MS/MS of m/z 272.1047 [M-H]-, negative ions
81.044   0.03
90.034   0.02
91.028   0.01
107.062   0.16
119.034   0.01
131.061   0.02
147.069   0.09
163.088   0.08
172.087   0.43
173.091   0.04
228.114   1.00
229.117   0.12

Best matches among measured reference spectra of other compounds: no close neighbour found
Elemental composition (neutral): C14H15N3O3
Groups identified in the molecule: carboxylic acid, amide, benzene ring, pyrazole
Structure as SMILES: CCC(=O)Nc1cccc(-n2ncc(C(=O)O)c2C)c1
Instrument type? Bruker timsTOF Pro 2
Energy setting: stepped 20/40/60 eV
CCS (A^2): 184.8
